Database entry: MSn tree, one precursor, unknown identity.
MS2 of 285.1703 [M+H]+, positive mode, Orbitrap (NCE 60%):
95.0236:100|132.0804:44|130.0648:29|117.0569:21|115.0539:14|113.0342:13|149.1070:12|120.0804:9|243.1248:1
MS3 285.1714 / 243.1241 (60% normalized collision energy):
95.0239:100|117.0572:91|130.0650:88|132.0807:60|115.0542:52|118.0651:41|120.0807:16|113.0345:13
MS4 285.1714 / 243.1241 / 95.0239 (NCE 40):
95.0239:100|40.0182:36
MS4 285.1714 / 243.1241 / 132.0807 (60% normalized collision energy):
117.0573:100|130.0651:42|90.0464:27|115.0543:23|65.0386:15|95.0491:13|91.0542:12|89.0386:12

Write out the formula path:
C16H21N4O+, minus C3H6 gives C13H15N4O+, minus C9H12N2 gives C4H3N2O+
C16H21N4O+, minus C3H6 gives C13H15N4O+, minus C4H5N3O gives C9H10N+
{"formula": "C16H20N4O", "smiles": "c1cncc(C2CCCN2C(=O)c2ccnn2C(C)C)c1"}
